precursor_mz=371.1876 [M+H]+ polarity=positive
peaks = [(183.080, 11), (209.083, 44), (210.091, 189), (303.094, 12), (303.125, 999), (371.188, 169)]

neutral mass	370.1794
formula	C23H22N4O
fragments	303.125 C18H15N4O+; 209.083 C12H9N4+
class	Diphenylethers
groups	benzene ring, pyrimidine
smiles	Nc1ncnc2c1c(-c1ccc(Oc3ccccc3)cc1)cn2C1CCCC1
instrument	Orbitrap ID-X
collision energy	NCE 45
